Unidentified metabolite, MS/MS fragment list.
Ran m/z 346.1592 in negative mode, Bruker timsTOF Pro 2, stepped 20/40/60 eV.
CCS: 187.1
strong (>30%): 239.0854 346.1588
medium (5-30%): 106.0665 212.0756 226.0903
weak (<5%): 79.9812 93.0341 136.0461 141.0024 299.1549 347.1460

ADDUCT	[M-H]-
FORMULA	C18H25N3O2S
SMILES	CC(NCc1ccccc1S(=O)(=O)NC(C)(C)C)c1ccncc1
NAME	N-tert-butyl-2-({[1-(pyridin-4-yl)ethyl]amino}methyl)benzene-1-sulfonamide
